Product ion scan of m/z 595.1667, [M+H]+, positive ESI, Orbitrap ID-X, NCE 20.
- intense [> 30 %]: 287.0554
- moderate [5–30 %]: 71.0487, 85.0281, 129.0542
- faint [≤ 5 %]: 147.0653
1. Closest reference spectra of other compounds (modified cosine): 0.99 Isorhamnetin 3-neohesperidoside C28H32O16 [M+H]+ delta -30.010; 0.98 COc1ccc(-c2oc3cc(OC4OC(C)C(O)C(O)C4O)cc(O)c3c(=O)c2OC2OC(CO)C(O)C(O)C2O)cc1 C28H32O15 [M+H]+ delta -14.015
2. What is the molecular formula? C27H30O15
3. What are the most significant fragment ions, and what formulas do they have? 287.0554 C15H11O6+; 129.0542 C6H9O3+; 85.0281 C4H5O2+; 71.0487 C4H7O+
4. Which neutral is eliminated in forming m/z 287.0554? C12H20O9
5. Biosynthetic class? Shikimates and Phenylpropanoids / Flavonoids / Flavonols
6. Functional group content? phenol; alcohol; glycoside; benzene ring
7. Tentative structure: CC1OC(OCC2OC(Oc3c(-c4ccc(O)cc4)oc4cc(O)cc(O)c4c3=O)C(O)C(O)C2O)C(O)C(O)C1O
8. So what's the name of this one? Nicotiflorin
9. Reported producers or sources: Ginkgo biloba, Camellia sinensis and 136 more
